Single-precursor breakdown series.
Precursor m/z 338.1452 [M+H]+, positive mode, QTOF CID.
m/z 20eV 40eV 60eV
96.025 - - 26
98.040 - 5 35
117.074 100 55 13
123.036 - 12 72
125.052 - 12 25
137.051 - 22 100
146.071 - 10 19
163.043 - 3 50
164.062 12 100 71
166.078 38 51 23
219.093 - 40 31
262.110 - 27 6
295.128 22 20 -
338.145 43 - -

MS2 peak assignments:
262.110 C12H13FN5O+, 163.043 C7H4FN4+, 117.074 C6H13S+
Provide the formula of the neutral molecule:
C15H20FN5OS
Molecule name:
2-(ethylsulfanyl)-N-[2-fluoro-5-(5-methyl-1H-1,2,3,4-tetrazol-1-yl)phenyl]-3-methylbutanamide
Give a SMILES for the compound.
CCSC(C(=O)Nc1cc(-n2nnnc2C)ccc1F)C(C)C
